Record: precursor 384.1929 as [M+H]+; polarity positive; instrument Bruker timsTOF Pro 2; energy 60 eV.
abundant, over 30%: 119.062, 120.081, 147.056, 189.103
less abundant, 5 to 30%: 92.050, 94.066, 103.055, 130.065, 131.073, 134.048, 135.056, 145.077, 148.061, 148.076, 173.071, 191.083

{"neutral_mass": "383.1845", "precursor_ion": "C21H26N3O4+", "fragments": "189.103 C11H13N2O+, 173.071 C10H9N2O+, 147.056 C8H7N2O+, 135.056 C7H7N2O+, 130.065 C9H8N+, 120.081 C8H10N+, 119.062 C7H7N2+, 103.055 C8H7+", "formula": "C21H25N3O4", "rdbe": "11", "groups": "amide, alcohol, benzene ring, imidazole", "smiles": "CCCn1c(=O)n(CC(O)COc2ccc(NC(C)=O)cc2)c2ccccc21"}
